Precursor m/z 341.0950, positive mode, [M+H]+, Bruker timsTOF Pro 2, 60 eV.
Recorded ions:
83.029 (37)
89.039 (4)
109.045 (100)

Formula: C13H16F4N2O2S
Precursor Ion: C13H17F4N2O2S+
Smiles: Cc1cc(F)cc(S(=O)(=O)N2CC(N)CCC2C(F)(F)F)c1
